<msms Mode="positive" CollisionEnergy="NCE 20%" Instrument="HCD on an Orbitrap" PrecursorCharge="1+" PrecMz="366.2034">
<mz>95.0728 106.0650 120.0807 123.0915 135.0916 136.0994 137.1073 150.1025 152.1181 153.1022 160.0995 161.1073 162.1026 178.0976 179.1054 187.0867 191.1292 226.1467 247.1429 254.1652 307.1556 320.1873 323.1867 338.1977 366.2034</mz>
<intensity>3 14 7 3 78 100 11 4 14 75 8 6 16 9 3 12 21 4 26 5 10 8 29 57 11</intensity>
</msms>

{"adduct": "[M+H]+", "formula": "C19H23N7O", "rdbe": "12", "smiles": "Cc1nnnn1C(Cc1ccccc1)C(=O)NCc1cccc(N(C)C)n1"}
